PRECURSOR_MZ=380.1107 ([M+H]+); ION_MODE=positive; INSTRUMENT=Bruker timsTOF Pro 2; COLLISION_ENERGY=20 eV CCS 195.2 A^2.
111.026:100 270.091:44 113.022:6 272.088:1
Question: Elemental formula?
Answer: C17H21N3O3S2
Question: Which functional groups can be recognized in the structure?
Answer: amide; tertiary amine; sulfonamide; benzene ring; thiophene
Question: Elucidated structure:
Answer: CC(c1cccs1)N(C)CC(=O)N1CCc2cc(S(N)(=O)=O)ccc21
